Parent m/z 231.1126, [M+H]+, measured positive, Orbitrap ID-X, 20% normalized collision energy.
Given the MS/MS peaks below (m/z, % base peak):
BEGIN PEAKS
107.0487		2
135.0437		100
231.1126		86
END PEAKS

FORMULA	C13H14N2O2
PRECURSOR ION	C13H15N2O2+
FRAGMENTS	135.0437 C8H7O2+
GROUPS	carboxylic acid; benzene ring; pyrazole
SMILES	Cc1cc(C)n(Cc2ccc(C(=O)O)cc2)n1
